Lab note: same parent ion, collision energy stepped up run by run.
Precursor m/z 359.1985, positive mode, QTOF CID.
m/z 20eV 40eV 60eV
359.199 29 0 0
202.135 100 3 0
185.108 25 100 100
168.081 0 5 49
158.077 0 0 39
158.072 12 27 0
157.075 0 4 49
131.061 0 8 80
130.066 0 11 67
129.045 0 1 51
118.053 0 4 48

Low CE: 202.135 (C12H16N3+) most intense. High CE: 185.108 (C12H13N2+) most intense.
Question: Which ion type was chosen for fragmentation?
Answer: [M+H]+
Question: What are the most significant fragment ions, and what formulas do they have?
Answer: 202.135 C12H16N3+, 185.108 C12H13N2+, 168.081 C12H10N+, 158.072 C9H8N3+, 157.075 C10H9N2+, 131.061 C8H7N2+, 130.066 C9H8N+, 129.045 C8H5N2+
Question: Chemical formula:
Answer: C21H22N6
Question: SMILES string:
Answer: n1[nH]cc(CNC2CCCN(c3ccccc3C#N)C2)c1-c1cccnc1
